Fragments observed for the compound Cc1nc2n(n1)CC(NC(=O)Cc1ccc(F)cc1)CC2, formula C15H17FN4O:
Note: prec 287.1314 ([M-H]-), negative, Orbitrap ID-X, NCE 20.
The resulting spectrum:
# +++ [over 30%]
109.045 [C7H6F-] 287.131 [C15H16FN4O-]
# ++ [5 to 30%]
177.077 [C8H9N4O-]
# + [up to 5%]
41.998 [CNO-] 153.035
